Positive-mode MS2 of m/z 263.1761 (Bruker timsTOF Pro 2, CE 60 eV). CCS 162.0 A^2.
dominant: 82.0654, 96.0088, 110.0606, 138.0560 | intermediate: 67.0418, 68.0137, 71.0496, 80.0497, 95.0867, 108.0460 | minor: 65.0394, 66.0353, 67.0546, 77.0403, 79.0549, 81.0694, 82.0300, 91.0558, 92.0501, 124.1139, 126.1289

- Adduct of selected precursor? [M+H]+
- Chemical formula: C15H22N2O2
- In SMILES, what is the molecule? CC(C)c1ocnc1C(=O)N1CC2CCCCC2C1
- Compound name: 2-[5-(propan-2-yl)-1,3-oxazole-4-carbonyl]-octahydro-1H-isoindole
